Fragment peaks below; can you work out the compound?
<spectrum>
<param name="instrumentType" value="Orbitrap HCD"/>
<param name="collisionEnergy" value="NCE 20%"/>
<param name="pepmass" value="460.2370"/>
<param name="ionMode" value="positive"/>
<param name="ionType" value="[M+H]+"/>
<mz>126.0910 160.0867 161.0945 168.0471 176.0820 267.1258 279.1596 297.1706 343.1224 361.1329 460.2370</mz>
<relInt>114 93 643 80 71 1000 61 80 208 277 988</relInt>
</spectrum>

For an [M+H]+ ion, the uncharged species has mass 460.2370 - 1.0073 = 459.2297 Da.
Q: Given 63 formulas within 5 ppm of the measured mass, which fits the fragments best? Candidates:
C21H35FN3O5P -0.2 ppm, 97%
C18H34ClN9OS +0.4 ppm, 95%
C22H35ClFN3O4 -0.6 ppm, 97%
C20H31F2N5O5 +0.9 ppm, 97%
C23H33N5O3S -1.5 ppm, 100%
Selected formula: C23H33N5O3S (error -1.5 ppm, RDBE 10).
Annotated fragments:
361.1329 C17H21N4O3S+, loss of C6H13N
343.1224 C17H19N4O2S+, loss of C6H15NO
161.0945 C9H11N3+, loss of C14H23N2O3S
160.0867 C9H10N3+, loss of C14H24N2O3S
126.0910 C7H12NO+, loss of C16H22N4O2S
Assign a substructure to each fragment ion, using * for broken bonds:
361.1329 *C(=O)c1c(S(=O)(=O)N2CCN(c3ccccn3)CC2)c(C)n(C)c1C
161.0945 *N1CCN(c2ccccn2)CC1
160.0867 *N1CCN(c2ccccn2)CC1
126.0910 *C(=O)N1CCC(C)CC1
Structure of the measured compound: 1-(PYRIDIN-2-YL)-4-{[1,2,5-TRIMETHYL-4-(4-METHYLPIPERIDINE-1-CARBONYL)-1H-PYRROL-3-YL]SULFONYL}PIPERAZINE, C23H33N5O3S, Cc1c(C(=O)N2CCC(C)CC2)c(S(=O)(=O)N2CCN(c3ccccn3)CC2)c(C)n1C.
